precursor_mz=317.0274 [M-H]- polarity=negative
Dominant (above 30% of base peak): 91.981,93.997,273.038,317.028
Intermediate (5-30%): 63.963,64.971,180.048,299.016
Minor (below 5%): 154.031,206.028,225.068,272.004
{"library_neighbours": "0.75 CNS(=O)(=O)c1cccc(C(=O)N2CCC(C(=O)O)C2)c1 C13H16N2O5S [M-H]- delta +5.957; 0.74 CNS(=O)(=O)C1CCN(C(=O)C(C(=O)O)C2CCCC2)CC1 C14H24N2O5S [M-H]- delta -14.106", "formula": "C11H14N2O5S2", "fragments": "273.038 C10H13N2O3S2-; 180.048 C9H10NOS-; 93.997 CH4NO2S-; 91.981 CH2NO2S-; 64.971 HO2S-", "neutral_losses": "CO2 (carbon dioxide) to 273.038", "smiles": "CNS(=O)(=O)c1csc(C(=O)N2CCCC2C(=O)O)c1", "name": "(2R)-1-[4-(methylsulfamoyl)thiophene-2-carbonyl]pyrrolidine-2-carboxylic acid", "instrument": "Bruker timsTOF Pro 2", "collision_energy": "20/40/60 eV combined", "ccs": "161.3"}
